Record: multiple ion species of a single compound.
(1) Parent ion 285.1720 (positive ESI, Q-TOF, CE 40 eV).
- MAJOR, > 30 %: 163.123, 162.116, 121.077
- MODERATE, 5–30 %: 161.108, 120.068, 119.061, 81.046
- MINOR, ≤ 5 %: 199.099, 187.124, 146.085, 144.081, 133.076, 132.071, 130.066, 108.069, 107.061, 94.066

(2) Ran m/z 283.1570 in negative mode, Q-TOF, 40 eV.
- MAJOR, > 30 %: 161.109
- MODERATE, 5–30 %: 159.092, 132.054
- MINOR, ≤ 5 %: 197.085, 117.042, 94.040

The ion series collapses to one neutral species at 284.1647 from 285.1720 as [M+H]+, 284.1643 from 283.1570 as [M-H]-.
1. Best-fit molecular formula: C16H20N4O
2. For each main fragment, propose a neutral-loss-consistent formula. from the [M+H]+ precursor, 163.123 C10H15N2+; 162.116 C10H14N2+; 121.077 C7H9N2+; 119.061 C7H7N2+; 81.046 C4H5N2+
3. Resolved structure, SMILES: CC(=O)N1CC(C)CN(Cc2cc[nH]n2)c2ccccc21
